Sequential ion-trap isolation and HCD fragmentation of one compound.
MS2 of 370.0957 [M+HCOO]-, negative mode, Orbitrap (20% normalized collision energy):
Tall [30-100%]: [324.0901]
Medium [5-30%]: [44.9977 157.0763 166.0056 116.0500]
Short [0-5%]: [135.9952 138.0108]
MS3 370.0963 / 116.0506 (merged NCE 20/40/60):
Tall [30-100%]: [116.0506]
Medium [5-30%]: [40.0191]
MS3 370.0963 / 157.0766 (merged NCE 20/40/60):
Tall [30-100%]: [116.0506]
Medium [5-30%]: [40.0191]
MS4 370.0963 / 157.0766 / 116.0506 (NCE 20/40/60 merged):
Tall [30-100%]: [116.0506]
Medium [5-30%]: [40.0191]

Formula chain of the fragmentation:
C19H17ClN3O3-, minus C11H11ClN2O3 gives C8H6N-
C19H17ClN3O3-, minus C9H8ClNO3 gives C10H9N2-, minus C2H3N gives C8H6N-
1. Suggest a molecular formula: C18H16ClN3O
2. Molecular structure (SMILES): Cc1cc(C(=O)NCc2ccc(Cl)cc2)n(-c2ccccc2)n1
3. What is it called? N-[(4-CHLOROPHENYL)METHYL]-3-METHYL-1-PHENYL-1H-PYRAZOLE-5-CARBOXAMIDE
